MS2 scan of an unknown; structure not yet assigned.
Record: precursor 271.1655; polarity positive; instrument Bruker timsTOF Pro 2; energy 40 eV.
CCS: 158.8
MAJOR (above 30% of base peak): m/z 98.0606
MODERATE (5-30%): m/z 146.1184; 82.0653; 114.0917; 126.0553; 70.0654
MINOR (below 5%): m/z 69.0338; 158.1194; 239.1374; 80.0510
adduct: [M+H]+
formula: C13H22N2O4
groups: amide, lactam, methoxy, pyrrolidine
smiles: COCC1CC(OC)CN1C(=O)CN1CCCC1=O
